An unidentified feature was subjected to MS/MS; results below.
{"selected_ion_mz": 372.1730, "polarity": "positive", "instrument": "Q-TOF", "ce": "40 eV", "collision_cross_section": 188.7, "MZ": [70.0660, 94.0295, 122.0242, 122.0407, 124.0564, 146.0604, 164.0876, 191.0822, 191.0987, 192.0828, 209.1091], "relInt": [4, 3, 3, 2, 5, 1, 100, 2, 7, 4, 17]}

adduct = [M+H]+
formula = C20H22FN3O3
smiles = CC(C)Oc1cccnc1C(=O)NC1CCCN(c2ccccc2F)C1=O
